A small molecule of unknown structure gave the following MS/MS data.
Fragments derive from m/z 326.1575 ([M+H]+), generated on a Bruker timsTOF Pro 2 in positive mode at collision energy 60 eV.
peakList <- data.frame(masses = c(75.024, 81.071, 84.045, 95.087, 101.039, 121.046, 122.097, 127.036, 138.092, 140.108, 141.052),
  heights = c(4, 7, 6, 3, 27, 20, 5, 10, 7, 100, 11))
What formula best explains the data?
C17H21F2NO3
Annotation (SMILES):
O=C(O)CCC1CCCCN1C(=O)CCc1cc(F)ccc1F
Which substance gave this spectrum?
3-{1-[3-(2,5-difluorophenyl)propanoyl]piperidin-2-yl}propanoic acid
